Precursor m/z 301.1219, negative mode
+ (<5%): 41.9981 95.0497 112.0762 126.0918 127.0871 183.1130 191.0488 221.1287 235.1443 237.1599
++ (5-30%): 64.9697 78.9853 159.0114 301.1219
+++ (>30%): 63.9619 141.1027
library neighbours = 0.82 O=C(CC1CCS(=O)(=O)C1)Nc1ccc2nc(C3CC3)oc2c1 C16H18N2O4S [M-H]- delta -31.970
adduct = [M-H]-
neutral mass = 302.1300
formula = C13H22N2O4S
fragments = 159.0114 C6H7O3S-, 141.1027 C7H13N2O-, 78.9853 CH3O2S-, 64.9697 HO2S-, 63.9619 O2S-
groups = amide, sulfone
smiles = O=C(CC1CCS(=O)(=O)C1)NNC(=O)C1CCCCC1
name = N'-[2-(1,1-dioxidotetrahydro-3-thienyl)acetyl]cyclohexanecarbohydrazide
instrument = Orbitrap ID-X
collision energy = NCE 45
